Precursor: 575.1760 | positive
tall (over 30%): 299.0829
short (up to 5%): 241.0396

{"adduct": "[2M+Na]+", "neutral_mass": "276.0932", "formula": "C14H16N2O2S", "precursor_ion": "C28H32N4NaO4S2+", "instrument": "Bruker timsTOF Pro 2", "collision_energy": "40 eV", "ccs": "247.2"}
